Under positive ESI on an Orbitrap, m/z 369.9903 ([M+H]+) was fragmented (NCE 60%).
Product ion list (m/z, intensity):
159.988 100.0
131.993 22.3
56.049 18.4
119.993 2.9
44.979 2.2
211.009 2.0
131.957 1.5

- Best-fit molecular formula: C14H12ClN3OS3
- What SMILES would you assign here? O=C(CSC1=NCCS1)Nc1nc(-c2ccc(Cl)cc2)cs1
- Compound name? N-[4-(4-chlorophenyl)-1,3-thiazol-2-yl]-2-(4,5-dihydro-1,3-thiazol-2-ylsulfanyl)acetamide
